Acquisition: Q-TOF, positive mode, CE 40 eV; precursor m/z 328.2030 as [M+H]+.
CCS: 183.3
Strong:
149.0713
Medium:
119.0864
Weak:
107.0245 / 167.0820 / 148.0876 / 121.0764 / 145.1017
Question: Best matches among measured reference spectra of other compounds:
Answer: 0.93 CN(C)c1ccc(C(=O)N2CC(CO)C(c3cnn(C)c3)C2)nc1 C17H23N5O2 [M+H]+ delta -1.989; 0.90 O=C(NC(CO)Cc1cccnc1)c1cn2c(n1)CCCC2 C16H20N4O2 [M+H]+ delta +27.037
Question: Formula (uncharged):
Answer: C19H25N3O2
Question: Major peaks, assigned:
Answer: 149.0713 C8H9N2O+; 119.0864 C9H11+; 107.0245 C5H3N2O+
Question: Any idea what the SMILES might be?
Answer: Cc1ccc(CC(CO)NC(=O)c2cn3c(n2)CCCC3)cc1C
Question: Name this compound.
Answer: N-[1-(3,4-dimethylphenyl)-3-hydroxypropan-2-yl]-5H,6H,7H,8H-imidazo[1,2-a]pyridine-2-carboxamide
